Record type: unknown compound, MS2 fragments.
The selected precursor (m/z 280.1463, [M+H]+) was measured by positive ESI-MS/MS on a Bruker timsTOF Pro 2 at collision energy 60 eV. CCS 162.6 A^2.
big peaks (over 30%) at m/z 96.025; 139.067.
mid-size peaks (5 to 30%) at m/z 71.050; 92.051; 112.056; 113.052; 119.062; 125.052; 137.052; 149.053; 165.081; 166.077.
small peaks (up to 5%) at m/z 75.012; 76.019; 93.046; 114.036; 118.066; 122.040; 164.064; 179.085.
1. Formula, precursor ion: C14H19FN3O2+
2. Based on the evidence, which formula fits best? C14H18FN3O2
3. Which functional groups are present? amide, aniline nitrogen, pyridine, piperazine, aryl fluoride
4. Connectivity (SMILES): N1(C(=O)C2CCCO2)CCN(c2cccc(F)n2)CC1
